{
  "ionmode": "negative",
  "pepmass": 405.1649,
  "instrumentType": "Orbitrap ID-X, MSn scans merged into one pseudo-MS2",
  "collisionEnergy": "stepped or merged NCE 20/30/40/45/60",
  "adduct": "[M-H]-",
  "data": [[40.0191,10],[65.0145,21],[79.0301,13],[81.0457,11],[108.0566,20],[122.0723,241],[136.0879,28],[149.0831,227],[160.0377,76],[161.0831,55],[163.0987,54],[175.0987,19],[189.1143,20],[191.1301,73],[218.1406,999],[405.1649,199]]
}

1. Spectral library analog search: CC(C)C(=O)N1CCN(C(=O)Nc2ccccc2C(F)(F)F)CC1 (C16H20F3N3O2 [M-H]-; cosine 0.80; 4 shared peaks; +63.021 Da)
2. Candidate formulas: C11H25F3N8O3S (-0.2 ppm), C19H21F3N6O (-1.8 ppm), C16H30F4N2OS2 (-3.4 ppm); 64 CHNOPSFCl formulas within 5 ppm
3. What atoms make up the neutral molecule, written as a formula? C19H21F3N6O
4. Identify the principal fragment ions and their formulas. 218.1406 C11H16N5-, 149.0831 C7H9N4-, 122.0723 C6H8N3-
5. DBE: 11
6. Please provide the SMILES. CC1CN=C2C=C(N3CCN(C(=O)Nc4ccc(C(F)(F)F)cc4)CC3)N=CN21
7. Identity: 4-{3-METHYL-2H,3H-IMIDAZO[1,2-C]PYRIMIDIN-7-YL}-N-[4-(TRIFLUOROMETHYL)PHENYL]PIPERAZINE-1-CARBOXAMIDE
